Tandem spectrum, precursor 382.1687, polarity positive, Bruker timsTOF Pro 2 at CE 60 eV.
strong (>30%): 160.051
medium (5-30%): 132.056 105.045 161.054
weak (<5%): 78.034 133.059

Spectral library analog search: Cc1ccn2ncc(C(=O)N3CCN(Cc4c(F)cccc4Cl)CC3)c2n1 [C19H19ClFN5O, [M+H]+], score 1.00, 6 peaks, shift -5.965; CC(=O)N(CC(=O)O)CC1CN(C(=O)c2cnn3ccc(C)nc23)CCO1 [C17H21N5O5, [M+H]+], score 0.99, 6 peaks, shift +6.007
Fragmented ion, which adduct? [M+H]+
Molecule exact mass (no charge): 381.1601
Elemental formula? C20H20FN5O2
Key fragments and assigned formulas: 160.051 C8H6N3O+, 132.056 C7H6N3+
Give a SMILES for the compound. O=C(c1cnn2ccc(C)nc12)N1CCN(C(=O)c2ccc(C)c(F)c2)CC1
